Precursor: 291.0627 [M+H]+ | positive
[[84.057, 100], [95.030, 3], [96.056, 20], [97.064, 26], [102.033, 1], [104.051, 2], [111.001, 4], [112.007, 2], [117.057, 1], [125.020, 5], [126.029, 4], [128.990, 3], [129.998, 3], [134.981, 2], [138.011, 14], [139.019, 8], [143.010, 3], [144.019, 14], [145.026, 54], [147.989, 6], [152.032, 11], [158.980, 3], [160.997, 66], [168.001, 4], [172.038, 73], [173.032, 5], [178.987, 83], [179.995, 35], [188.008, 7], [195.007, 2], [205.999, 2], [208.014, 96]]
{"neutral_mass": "290.0546", "formula": "C11H10ClF3N4", "fragments": "208.014 C8H6ClF3N+, 178.987 C7H3ClF3+, 84.057 C3H6N3+", "rdbe": "7", "name": "4-chloro-N-[(1-methyl-1H-1,2,3-triazol-5-yl)methyl]-3-(trifluoromethyl)aniline", "smiles": "Cn1nncc1CNc1ccc(Cl)c(C(F)(F)F)c1", "instrument": "Bruker timsTOF Pro 2", "collision_energy": "60 eV", "ccs": "162.9"}
